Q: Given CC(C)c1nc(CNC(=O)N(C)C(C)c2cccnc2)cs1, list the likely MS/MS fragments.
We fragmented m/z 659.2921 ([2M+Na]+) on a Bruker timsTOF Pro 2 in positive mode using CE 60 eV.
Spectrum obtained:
(341.1412, 100) (205.0405, 10) (152.0522, 2)
Collision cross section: 239.0
